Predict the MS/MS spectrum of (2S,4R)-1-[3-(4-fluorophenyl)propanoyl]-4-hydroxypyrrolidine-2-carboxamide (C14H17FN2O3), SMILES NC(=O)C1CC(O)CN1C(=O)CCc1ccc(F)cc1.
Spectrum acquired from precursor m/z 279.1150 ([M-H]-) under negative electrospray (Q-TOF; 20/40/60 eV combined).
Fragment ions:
MZ           Intensity    ion
98.0244      8            C4H4NO2-
111.0562     14           C5H7N2O-
121.0449     7            C8H6F-
127.0504     7            C5H7N2O2-
129.0668     100          C5H9N2O2-
149.0418     6            C9H6FO-
166.0675     15           C9H9FNO-
167.0509     15
180.0832     8            C10H11FNO-
208.0773     9
261.1044     37           C14H14FN2O2-
279.1160     36           C14H16FN2O3-
CCS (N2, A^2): 164.1
